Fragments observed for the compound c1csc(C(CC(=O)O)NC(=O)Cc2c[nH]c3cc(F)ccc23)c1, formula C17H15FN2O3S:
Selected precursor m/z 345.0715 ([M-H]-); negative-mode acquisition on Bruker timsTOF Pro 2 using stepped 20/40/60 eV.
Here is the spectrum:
ProductMz	Intensity	annotation
109.012	40
126.038	13	C6H8NS-
148.057	18	C9H7FN-
170.028	100	C7H8NO2S-
174.037	17	C10H5FNO-
191.063	33	C10H8FN2O-
345.074	68	C17H14FN2O3S-
Ion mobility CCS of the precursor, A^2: 180.4
